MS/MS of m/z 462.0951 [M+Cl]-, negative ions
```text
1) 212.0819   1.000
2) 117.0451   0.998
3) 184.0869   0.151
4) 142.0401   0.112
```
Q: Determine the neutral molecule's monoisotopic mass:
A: 427.1256
Q: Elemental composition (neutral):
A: C21H16F3N5O2
Q: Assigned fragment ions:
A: 212.0819 C12H10N3O-, 117.0451 C7H5N2-
Q: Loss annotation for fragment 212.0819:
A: C9H6ClF3N2O
Q: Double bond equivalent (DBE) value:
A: 15
Q: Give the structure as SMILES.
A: O=C(c1n[nH]c2ccccc12)N1CCCC1c1nc(-c2cccc(C(F)(F)F)c2)no1
Q: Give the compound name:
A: 3-(2-{3-[3-(TRIFLUOROMETHYL)PHENYL]-1,2,4-OXADIAZOL-5-YL}PYRROLIDINE-1-CARBONYL)-1H-INDAZOLE
Q: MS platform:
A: Orbitrap ID-X
Q: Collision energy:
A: NCE 60
